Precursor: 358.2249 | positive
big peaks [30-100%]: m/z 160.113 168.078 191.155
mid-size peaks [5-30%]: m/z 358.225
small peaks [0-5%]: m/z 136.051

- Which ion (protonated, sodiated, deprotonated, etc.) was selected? [M+H]+
- Which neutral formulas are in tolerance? C19H27N5O2 (+3.2 ppm), C15H32FNO7 (+3.8 ppm), C14H25F2N9 (-6.9 ppm), C12H32FN7S2 (+8.8 ppm), C13H32FN5O3S (-9.4 ppm); 28 CHNOPSFCl formulas within 10 ppm
- Formula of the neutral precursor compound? C19H27N5O2
- Parent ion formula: C19H28N5O2+
- Output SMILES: COCCn1ccc(NC(=O)N(C)C2CCCN(c3ccccc3)C2)n1
- Which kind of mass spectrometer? Bruker timsTOF Pro 2
- CE: 20 eV
- Collision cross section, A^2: 191.5
